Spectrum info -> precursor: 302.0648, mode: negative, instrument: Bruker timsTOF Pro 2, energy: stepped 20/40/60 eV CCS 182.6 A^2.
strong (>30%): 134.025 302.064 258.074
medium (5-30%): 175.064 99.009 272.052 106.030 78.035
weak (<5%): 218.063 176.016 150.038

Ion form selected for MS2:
[M-H]-
PRECURSOR_FORMULA:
C13H11F3NO4-
Main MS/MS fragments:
272.052 C12H9F3NO3-, 258.074 C12H11F3NO2-, 175.064 C10H9NO2-, 134.025 C7H4NO2-, 106.030 C6H4NO-, 99.009 C4H3O3-, 78.035 C5H4N-
What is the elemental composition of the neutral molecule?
C13H12F3NO4
What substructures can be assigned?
carboxylic acid, lactam, benzene ring, trifluoromethyl
Write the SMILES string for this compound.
O=C(O)C1CC(=O)N(c2ccc(OCC(F)(F)F)cc2)C1
